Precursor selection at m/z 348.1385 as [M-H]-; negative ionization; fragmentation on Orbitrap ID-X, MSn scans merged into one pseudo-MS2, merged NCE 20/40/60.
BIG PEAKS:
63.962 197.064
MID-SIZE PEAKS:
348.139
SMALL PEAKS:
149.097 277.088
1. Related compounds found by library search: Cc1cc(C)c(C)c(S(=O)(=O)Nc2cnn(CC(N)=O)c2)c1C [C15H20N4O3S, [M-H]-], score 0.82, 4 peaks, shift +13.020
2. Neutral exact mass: 349.1460
3. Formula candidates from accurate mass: C17H23N3O3S (-0.7 ppm), C12H26F2NO6P (-2.3 ppm), C13H26ClF2NO5 (-2.8 ppm), C17H21ClFN5 (-3.4 ppm), C9H22ClF2N7O3 (+4.9 ppm); 32 CHNOPSFCl formulas within 5 ppm
4. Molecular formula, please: C17H23N3O3S
5. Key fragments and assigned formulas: 197.064 C10H13O2S-, 63.962 O2S-
6. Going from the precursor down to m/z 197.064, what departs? C7H9N3O
7. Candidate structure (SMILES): CC(C)(C)c1ccc(S(=O)(=O)Nc2cnn(C3CCOC3)c2)cc1
